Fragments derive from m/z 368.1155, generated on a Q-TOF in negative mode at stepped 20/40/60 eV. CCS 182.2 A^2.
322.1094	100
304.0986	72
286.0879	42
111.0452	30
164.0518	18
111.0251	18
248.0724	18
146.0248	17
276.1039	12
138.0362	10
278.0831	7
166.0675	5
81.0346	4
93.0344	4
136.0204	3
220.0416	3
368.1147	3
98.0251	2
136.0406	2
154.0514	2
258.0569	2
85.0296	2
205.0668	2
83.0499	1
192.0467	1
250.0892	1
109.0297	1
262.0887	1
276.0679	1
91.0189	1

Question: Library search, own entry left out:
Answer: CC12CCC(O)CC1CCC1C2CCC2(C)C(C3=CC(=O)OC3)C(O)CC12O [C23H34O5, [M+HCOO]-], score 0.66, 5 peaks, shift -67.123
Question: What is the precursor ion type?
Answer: [M+HCOO]-
Question: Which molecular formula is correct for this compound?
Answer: C16H18FNO5
Question: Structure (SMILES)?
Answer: O=C(NC1CCOc2c(F)cccc21)C1=CC(O)C(O)C(O)C1
Question: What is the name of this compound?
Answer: (3R,4S,5R)-N-(8-fluoro-3,4-dihydro-2H-1-benzopyran-4-yl)-3,4,5-trihydroxycyclohex-1-ene-1-carboxamide
